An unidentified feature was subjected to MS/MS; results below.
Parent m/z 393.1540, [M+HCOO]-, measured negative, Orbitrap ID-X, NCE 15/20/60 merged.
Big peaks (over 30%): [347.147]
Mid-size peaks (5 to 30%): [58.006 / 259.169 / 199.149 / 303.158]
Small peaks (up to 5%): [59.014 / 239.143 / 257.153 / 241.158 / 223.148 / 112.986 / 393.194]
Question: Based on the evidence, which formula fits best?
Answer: C19H24O6
Question: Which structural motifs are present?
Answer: carboxylic acid; lactone; alcohol
Question: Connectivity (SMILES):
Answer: C12CCC3CC1(CC3=C)C(C(=O)O)C1C3(C)C(=O)OC21C(O)CC3O
Question: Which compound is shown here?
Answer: Gibberellin A54
Question: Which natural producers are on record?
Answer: Gibberella fujikuroi, Fusarium fujikuroi
